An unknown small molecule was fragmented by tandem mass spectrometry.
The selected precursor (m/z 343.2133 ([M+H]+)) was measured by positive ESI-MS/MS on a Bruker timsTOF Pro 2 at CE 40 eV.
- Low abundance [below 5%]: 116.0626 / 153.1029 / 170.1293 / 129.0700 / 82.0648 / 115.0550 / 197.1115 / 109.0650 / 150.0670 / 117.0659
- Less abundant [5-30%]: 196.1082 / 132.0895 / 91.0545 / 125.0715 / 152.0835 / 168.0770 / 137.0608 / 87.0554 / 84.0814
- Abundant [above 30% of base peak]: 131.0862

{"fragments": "196.1082 C9H14N3O2+; 168.0770 C7H10N3O2+; 152.0835 C7H10N3O+; 131.0862 C10H11+; 125.0715 C6H9N2O+; 91.0545 C7H7+; 87.0554 C3H7N2O+; 84.0814 C5H10N+", "formula": "C19H26N4O2", "smiles": "O=C(NCc1ccc2c(c1)CCC2)N1CCC(N2CCNC2=O)CC1", "name": "N-[(2,3-dihydro-1H-inden-5-yl)methyl]-4-(2-oxoimidazolidin-1-yl)piperidine-1-carboxamide"}
